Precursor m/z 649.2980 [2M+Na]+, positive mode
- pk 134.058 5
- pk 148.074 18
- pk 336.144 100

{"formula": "C16H19N5O2", "fragments": "336.144 C16H19N5NaO2+, 148.074 C7H11NNaO+, 134.058 C6H9NNaO+", "name": "1-[2-(4-phenyl-1H-1,2,3-triazol-1-yl)acetamido]cyclopentane-1-carboxamide", "smiles": "NC(=O)C1(NC(=O)Cn2cc(-c3ccccc3)nn2)CCCC1", "instrument": "Bruker timsTOF Pro 2", "collision_energy": "20/40/60 eV combined", "ccs": "245.3"}
